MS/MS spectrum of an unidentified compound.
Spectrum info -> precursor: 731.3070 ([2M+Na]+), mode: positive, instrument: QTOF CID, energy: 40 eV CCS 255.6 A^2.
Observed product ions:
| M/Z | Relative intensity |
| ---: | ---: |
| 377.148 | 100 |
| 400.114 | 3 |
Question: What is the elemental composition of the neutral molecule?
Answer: C20H22N2O4
Question: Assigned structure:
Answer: CCOC(=O)Nc1cccc(OCC(=O)N2CCCc3ccccc32)c1
